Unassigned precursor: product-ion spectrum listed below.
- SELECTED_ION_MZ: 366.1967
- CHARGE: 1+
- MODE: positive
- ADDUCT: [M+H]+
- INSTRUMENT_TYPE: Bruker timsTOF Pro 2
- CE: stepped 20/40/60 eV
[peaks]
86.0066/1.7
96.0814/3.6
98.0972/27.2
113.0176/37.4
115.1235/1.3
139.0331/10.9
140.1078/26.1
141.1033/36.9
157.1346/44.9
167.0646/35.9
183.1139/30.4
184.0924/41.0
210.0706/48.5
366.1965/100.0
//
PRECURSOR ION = C17H28N5O2S+
FORMULA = C17H27N5O2S
RDBE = 7
SMILES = CC(=O)N1CCCC(CNC(=O)NC2CCN(c3nccs3)CC2)C1
NAME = 3-[(1-acetylpiperidin-3-yl)methyl]-1-[1-(1,3-thiazol-2-yl)piperidin-4-yl]urea
